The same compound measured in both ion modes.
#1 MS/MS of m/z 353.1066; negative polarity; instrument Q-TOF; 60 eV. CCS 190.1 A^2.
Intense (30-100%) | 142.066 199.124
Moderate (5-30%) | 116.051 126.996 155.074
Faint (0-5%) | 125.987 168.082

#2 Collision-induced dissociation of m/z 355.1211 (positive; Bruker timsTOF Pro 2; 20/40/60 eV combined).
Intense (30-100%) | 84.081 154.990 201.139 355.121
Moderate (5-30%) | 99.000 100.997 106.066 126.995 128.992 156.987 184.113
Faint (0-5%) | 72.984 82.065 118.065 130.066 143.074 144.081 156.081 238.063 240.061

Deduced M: 354.1139 from 353.1066 as [M-H]-, 354.1138 from 355.1211 as [M+H]+.
Molecular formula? C20H19ClN2O2
Give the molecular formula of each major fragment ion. from the [M+H]+ precursor, 201.139 C13H17N2+; 154.990 C7H4ClO2+; 126.995 C6H4ClO+; 99.000 C5H4Cl+; 84.081 C5H10N+
Compound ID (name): 4-chloro-2-[4-(1H-indol-3-yl)piperidine-1-carbonyl]phenol
Write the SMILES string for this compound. O=C(c1cc(Cl)ccc1O)N1CCC(c2c[nH]c3ccccc23)CC1
